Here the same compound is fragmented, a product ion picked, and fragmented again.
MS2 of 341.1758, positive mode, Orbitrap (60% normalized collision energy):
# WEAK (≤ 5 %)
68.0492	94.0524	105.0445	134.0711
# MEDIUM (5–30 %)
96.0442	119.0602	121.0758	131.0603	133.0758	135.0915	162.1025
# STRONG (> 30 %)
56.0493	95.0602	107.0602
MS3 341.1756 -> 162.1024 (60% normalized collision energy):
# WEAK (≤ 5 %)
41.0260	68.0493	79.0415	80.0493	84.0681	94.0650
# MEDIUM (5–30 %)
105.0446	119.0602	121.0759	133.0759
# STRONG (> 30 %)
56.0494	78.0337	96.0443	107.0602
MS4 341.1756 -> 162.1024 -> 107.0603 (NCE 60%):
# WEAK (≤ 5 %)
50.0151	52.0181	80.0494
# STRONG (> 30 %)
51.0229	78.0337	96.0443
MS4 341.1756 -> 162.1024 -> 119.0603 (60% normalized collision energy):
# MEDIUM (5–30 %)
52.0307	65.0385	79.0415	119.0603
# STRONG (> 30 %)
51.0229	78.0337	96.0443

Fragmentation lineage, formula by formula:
C22H21N4+ -(C13H9N)-> C9H12N3+ -(C3H5N)-> C6H7N2+
C22H21N4+ -(C13H9N)-> C9H12N3+ -(C2H5N)-> C7H7N2+
adduct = [M+H]+
formula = C22H20N4
smiles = c1ccc(N2CCN(N=C3c4ccccc4-c4ccccc43)CC2)nc1
